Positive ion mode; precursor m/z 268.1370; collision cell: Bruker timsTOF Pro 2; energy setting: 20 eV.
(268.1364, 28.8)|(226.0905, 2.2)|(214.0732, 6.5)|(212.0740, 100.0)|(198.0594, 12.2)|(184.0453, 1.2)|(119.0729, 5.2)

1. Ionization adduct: [M+H-H2O]+
2. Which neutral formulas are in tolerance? C14H23NO3S (+1.5 ppm), C12H25F2NS2 (+2.2 ppm), C9H18F3N5O2 (-3.4 ppm), C10H23NO8 (-7.3 ppm), C11H25Cl2N3O (+9.9 ppm); 19 CHNOPSFCl formulas within 10 ppm
3. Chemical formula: C14H23NO3S
4. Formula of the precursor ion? C14H22NO2S+
5. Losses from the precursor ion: C4H8 (butene) to 212.0740
6. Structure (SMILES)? CC(C)(C)C(O)CNc1ccc(S(=O)(=O)CC)cc1
